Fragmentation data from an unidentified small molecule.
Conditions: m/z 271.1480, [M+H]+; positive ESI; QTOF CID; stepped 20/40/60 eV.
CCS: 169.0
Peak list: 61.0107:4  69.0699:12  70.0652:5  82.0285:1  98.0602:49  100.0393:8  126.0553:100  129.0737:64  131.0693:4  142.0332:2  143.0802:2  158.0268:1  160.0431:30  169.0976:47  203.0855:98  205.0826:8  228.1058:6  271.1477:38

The [M+H]+ assignment implies a neutral mass of 271.1480 - 1.0073 = 270.1407 Da.
The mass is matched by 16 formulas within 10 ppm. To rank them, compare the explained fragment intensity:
C13H22N2O2S +1.9 ppm, 97%
C8H23ClN6S +5.1 ppm, 84%
C11H16F2N6 +1.0 ppm, 35%
C10H20F2N2O4 +6.0 ppm, 34%
C21H18 -0.5 ppm, 25%
Since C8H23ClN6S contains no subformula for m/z 100.0393, and C13H22N2O2S yields C4H6NO2+, the latter is preferred.
Selected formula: C13H22N2O2S (error +1.9 ppm, RDBE 4).
Explained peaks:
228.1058 C11H18NO2S+, loss of C2H5N
203.0855 C8H15N2O2S+, loss of C5H8
169.0976 C8H13N2O2+, loss of C5H10S
160.0431 C6H10NO2S+, loss of C7H13N
129.0737 C7H13S+, loss of C6H10N2O2
126.0553 C6H8NO2+, loss of C7H15NS
100.0393 C4H6NO2+, loss of C9H17NS
98.0602 C5H8NO+, loss of C8H15NOS
69.0699 C5H9+, loss of C8H14N2O2S
Which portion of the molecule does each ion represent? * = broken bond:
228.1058 *C(=O)CC(*)C(=O)NCCSC1CCCC1
203.0855 *SCCNC(=O)C1CC(=O)N(C)C1
169.0976 *CCNC(=O)C1CC(=O)N(C)C1
129.0737 *CCSC1CCCC1
In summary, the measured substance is CN1CC(C(=O)NCCSC2CCCC2)CC1=O, of composition C13H22N2O2S.
